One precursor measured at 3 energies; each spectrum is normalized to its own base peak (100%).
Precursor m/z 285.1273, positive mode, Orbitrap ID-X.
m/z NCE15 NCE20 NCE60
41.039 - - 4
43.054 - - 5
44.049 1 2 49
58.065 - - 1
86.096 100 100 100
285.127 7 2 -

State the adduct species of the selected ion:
[M+H]+
Label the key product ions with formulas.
86.096 C5H12N+; 44.049 C2H6N+
Empirical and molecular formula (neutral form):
C13H20N2O3S
Proposed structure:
CCCNC(C)C(=O)Nc1c(C)csc1C(=O)OC
Molecule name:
Articaine
